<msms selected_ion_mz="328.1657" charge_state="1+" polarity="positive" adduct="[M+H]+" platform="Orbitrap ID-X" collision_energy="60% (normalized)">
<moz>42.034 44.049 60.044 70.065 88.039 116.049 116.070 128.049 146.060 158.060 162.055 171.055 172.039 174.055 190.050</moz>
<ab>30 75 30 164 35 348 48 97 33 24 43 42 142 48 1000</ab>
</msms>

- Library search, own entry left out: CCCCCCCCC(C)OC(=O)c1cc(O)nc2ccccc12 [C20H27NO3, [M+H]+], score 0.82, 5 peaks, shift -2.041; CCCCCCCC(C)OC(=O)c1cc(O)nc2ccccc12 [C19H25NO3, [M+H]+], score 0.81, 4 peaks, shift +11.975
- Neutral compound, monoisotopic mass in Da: 327.1583
- what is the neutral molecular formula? C18H21N3O3
- Suggested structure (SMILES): CCCOc1nc2ccccc2cc1C(=O)N1CCCNC(=O)C1
